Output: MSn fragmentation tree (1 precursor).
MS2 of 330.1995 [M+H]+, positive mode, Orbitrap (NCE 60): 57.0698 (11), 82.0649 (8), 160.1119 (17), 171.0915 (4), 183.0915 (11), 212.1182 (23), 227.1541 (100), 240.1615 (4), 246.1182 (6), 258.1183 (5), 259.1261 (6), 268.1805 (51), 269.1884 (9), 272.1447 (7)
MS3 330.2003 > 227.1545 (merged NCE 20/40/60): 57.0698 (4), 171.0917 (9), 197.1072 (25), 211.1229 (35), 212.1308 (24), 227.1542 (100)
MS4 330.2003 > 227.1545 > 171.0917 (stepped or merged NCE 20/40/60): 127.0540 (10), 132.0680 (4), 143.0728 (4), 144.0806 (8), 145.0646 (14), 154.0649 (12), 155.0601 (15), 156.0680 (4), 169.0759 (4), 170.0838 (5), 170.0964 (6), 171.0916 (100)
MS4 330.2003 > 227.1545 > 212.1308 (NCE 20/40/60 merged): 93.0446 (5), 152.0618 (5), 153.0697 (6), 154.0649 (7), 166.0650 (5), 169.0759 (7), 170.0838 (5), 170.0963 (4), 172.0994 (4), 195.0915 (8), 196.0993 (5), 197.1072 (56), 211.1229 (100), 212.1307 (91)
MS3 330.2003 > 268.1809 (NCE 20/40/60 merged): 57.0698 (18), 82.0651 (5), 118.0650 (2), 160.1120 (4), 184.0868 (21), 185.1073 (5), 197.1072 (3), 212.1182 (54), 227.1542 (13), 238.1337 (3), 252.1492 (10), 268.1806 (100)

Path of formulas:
C19H28N3S+ -(C4H9NS)-> C15H19N2+ -(C4H8)-> C11H11N2+
C19H28N3S+ -(C4H9NS)-> C15H19N2+ -(CH3)-> C14H16N2+
C19H28N3S+ -(C2H6S)-> C17H22N3+
Elemental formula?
C19H27N3S
Molecular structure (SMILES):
c1(C(C)(C)C)ccc(C2=NC3(CCNCC3)N=C2SCC)cc1
